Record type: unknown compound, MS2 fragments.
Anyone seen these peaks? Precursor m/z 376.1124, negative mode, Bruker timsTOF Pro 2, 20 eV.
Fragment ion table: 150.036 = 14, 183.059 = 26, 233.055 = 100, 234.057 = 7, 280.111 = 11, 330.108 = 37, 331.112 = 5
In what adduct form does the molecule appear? [M+HCOO]-. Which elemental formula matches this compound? C14H16F3N3O3. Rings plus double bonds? 7. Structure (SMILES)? CN1CC(NC(=O)NCc2cc(F)ccc2OC(F)F)CC1=O. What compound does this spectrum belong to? 1-{[2-(difluoromethoxy)-5-fluorophenyl]methyl}-3-[(3S)-1-methyl-5-oxopyrrolidin-3-yl]urea.
